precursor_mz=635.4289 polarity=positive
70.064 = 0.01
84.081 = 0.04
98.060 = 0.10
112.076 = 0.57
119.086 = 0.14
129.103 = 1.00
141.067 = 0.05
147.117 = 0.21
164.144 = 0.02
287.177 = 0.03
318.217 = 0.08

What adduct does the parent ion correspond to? [2M+H]+
Neutral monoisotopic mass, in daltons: 317.2103
Top-ranked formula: C18H27N3O2
Exercise: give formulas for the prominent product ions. 147.117 C11H15+, 129.103 C6H13N2O+, 112.076 C6H10NO+
Informative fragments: 84.081 = tetrahydropyridinium (piperidine type)
Substructure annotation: lactam; urea; benzene ring
Structure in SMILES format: c1c(C)cc(C)cc1CC(C)NC(=O)NC1CCC(=O)N(C)C1
Compound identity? 3-[1-(3,5-dimethylphenyl)propan-2-yl]-1-(1-methyl-6-oxopiperidin-3-yl)urea
MS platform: Bruker timsTOF Pro 2
Which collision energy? 60 eV
CCS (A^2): 249.3
